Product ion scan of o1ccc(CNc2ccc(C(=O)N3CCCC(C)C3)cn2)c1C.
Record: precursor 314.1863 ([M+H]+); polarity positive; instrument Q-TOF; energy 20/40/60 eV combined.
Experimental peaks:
{Masse 232.1451 Int. 100; Masse 95.0493 Int. 78; Masse 314.1866 Int. 43; Masse 220.1452 Int. 27; Masse 135.0559 Int. 17; Masse 98.0965 Int. 14; Masse 123.0557 Int. 10; Masse 121.0401 Int. 8; Masse 106.0292 Int. 5; Masse 78.0339 Int. 5; Masse 296.1750 Int. 3; Masse 82.0286 Int. 3}
CCS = 181.8
